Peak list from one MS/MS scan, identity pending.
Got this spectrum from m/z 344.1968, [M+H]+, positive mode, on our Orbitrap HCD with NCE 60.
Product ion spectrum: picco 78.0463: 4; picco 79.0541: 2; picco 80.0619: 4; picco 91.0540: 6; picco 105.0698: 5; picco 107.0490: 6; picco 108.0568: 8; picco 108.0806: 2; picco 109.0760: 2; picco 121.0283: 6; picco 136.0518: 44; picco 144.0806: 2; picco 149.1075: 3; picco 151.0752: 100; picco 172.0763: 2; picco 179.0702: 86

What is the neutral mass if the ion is [M+H]+? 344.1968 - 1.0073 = 343.1895 Da.
The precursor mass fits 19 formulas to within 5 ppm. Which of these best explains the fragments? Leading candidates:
C19H25N3O3 -0.2 ppm, 100%
C12H25N9OS -2.2 ppm, 82%
C13H26N7O2P +2.8 ppm, 69%
C16H26FN3O4 -3.5 ppm, 99%
C12H22FN9O2 +4.3 ppm, 70%
best_formula=C19H25N3O3 ppm_error=-0.2 rdbe=9
Reading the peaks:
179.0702 C10H11O3+, loss of C9H15N3
151.0752 C9H11O2+, loss of C10H15N3O
136.0518 C8H8O2+, loss of C11H18N3O
108.0568 C7H8O+, loss of C12H18N3O2
91.0540 C7H7+, loss of C12H19N3O3
Interpreted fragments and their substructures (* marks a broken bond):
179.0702 *C(=O)c1cc(OC)c(OC)cc1C
151.0752 *c1cc(OC)c(OC)cc1C
Identified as COc1cc(C)c(C(=O)N2CCCC2c2c(C)n[nH]c2C)cc1OC (molecular formula C19H25N3O3).
